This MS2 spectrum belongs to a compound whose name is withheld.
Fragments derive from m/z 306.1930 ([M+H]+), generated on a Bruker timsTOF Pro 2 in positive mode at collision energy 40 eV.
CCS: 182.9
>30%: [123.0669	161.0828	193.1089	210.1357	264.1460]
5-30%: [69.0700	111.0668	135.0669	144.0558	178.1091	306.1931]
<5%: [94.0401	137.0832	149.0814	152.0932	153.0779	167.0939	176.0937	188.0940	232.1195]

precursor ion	C15H24N5O2+
formula	C15H23N5O2
groups	amide; methoxy; aniline nitrogen; pyrrolidine; pyrimidine
smiles	COC1CN(c2ccnc(N)n2)CC1NC(=O)C1CC(C)C1
name	rac-N-[(3R,4S)-1-(2-aminopyrimidin-4-yl)-4-methoxypyrrolidin-3-yl]-3-methylcyclobutane-1-carboxamide
